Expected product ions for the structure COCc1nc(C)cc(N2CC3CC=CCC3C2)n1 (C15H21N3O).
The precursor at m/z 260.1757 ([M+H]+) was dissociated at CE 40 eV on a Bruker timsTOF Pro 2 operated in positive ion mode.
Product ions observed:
66.034 (94), 68.050 (565), 80.050 (131), 81.045 (66), 91.055 (63), 92.050 (111), 107.061 (999), 120.081 (87), 122.097 (803), 133.077 (192), 136.088 (102), 146.097 (69), 147.093 (53), 173.096 (197), 174.103 (515), 186.103 (59), 187.120 (112), 206.129 (375), 228.150 (367), 260.177 (789)
